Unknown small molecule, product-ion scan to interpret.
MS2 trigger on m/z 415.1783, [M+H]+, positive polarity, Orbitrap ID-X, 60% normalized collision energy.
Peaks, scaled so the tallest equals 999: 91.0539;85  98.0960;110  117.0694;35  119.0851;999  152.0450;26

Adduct [M+H]+ -> M = 415.1783 - 1.0073 = 414.1710 Da
Candidate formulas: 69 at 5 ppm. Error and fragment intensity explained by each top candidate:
C18H24F2N4O5 -1.1 ppm, 100%
C21H23FN4O4 +1.7 ppm, 100%
C21H26N4O3S -3.7 ppm, 100%
Fragments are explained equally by C21H26N4O3S and C18H24F2N4O5; identified formula C21H26N4O3S (-3.7 ppm, RDBE 11).
Breaking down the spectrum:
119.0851 C9H11+, loss of C12H16N4O3S
117.0694 C9H9+, loss of C12H18N4O3S
98.0960 C6H12N+, loss of C15H15N3O3S
91.0539 C7H7+, loss of C14H20N4O3S; benzyl/tropylium
Candidate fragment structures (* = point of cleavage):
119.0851 *Cc1cc(C)ccc1C
117.0694 *Cc1cc(C)ccc1C
98.0960 *N1CCCCCC1
The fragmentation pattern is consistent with Cc1ccc(C)c(Cn2nc3c(S(=O)(=O)N4CCCCCC4)cccn3c2=O)c1, formula C21H26N4O3S.
